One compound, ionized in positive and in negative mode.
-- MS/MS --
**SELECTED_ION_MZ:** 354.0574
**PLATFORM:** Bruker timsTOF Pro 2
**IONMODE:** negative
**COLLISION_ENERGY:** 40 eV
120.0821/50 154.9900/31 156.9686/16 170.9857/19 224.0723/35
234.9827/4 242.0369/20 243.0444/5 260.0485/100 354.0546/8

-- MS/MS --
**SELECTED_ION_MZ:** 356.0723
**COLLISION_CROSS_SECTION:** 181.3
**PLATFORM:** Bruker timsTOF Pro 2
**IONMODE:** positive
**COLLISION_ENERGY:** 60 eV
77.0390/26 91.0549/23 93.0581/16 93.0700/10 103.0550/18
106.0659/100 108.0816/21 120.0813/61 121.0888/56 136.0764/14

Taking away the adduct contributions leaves 355.0647 from 354.0574 as [M-H]-; 355.0650 from 356.0723 as [M+H]+.
Q: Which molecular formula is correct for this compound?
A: C16H18ClNO4S
Q: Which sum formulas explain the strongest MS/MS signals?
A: from the [M+H]+ precursor, 121.0888 C8H11N+, 120.0813 C8H10N+, 106.0659 C7H8N+, 91.0549 C7H7+, 77.0390 C6H5+
Q: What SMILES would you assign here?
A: c1c(OC)c(Cl)cc(OC)c1S(=O)(=O)Nc1cccc(C)c1C
